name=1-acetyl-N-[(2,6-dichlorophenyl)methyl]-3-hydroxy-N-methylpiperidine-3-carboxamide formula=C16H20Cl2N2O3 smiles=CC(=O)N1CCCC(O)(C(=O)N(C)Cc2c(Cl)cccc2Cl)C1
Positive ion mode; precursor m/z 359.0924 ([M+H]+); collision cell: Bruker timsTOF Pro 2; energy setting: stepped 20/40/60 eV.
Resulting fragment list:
Ion m/z: 100.076,110.061,123.000,141.103,142.087,158.977,190.019,299.072,317.083,359.094
Rel. Int.: 16,3,4,2,7,100,21,4,8,32
annotation: C5H10NO+,C6H8NO+,C7H4Cl+,C7H13N2O+,C7H12NO2+,C7H5Cl2+,C8H10Cl2N+,C14H17Cl2N2O+,C14H19Cl2N2O2+,C16H21Cl2N2O3+
CCS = 173.8
